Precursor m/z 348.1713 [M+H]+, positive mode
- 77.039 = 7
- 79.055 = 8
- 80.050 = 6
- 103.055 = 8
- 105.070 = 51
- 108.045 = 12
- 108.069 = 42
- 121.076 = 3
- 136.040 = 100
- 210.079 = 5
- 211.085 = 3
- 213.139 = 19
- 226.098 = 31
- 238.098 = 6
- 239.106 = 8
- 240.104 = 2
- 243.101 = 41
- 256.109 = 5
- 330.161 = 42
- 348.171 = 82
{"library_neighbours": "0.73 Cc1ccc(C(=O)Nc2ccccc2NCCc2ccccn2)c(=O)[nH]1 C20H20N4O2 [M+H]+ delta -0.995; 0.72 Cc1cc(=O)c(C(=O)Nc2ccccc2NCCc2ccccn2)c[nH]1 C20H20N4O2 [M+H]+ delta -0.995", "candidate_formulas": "C21H21N3O2 (+1.9 ppm), C18H25N3O2S (-7.8 ppm), C26H21N (-9.7 ppm); 52 CHNOPSFCl formulas within 10 ppm", "formula": "C21H21N3O2", "smiles": "Cc1ccc(C(=O)Nc2ccc(NCCc3ccccc3)cc2)c(=O)[nH]1", "instrument": "Bruker timsTOF Pro 2", "collision_energy": "20/40/60 eV combined", "ccs": "194.7"}
